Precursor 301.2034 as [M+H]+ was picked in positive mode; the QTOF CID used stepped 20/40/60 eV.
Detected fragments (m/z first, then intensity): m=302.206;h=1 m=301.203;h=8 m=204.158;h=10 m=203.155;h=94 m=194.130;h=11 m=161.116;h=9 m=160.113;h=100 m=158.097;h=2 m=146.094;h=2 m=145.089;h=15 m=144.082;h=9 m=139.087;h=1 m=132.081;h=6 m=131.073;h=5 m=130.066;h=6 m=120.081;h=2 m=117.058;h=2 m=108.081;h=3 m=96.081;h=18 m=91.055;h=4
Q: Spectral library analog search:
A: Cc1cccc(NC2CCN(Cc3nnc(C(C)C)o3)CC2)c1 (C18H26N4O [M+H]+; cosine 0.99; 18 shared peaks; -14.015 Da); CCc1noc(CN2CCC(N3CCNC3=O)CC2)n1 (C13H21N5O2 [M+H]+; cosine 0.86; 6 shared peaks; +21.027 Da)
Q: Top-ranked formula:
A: C17H24N4O
Q: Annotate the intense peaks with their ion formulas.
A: 203.155 C13H19N2+; 194.130 C10H16N3O+; 160.113 C11H14N+; 145.089 C10H11N+; 144.082 C10H10N+; 132.081 C9H10N+; 130.066 C9H8N+; 96.081 C6H10N+
Q: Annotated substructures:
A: tertiary amine; aniline nitrogen; benzene ring; piperidine
Q: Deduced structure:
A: CCc1nnc(CN2CCC(Nc3cccc(C)c3)CC2)o1
